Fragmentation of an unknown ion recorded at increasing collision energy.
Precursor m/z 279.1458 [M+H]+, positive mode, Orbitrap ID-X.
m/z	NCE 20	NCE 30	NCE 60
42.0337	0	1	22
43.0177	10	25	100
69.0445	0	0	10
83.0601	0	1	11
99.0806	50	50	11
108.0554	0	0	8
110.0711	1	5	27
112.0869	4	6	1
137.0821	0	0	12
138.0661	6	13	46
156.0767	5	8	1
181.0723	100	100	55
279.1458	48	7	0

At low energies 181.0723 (C7H9N4O2+) dominates the spectrum; 43.0177 (C2H3O+) does so at high energies.
1. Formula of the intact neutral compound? C13H18N4O3
2. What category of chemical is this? Purines and purine derivatives
3. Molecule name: pentoxifylline
4. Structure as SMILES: CC(=O)CCCCn1c(=O)c2c(ncn2C)n(C)c1=O
